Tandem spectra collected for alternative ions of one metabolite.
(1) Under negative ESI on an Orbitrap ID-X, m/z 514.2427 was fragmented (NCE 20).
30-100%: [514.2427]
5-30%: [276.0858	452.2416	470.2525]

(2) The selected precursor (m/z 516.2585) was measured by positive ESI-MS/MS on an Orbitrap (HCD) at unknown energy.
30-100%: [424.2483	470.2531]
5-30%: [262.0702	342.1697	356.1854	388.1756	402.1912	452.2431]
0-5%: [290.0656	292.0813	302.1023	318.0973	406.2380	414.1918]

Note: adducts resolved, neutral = 515.2500 from 514.2427 as [M-H]-; 515.2512 from 516.2585 as [M+H]+.
Question: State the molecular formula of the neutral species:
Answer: C28H37NO8
Question: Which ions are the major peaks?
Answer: from the [M-H]- precursor, 470.2525 C27H36NO6-
Question: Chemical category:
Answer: Organic acids and derivatives > Carboxylic acids and derivatives > Amino acids, peptides, and analogues
Question: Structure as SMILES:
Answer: CC(C)=CCCC(C)=CCCC1(C)Oc2c(c(O)cc3c2CN(C(CCC(=O)O)C(=O)O)C3=O)CC1O
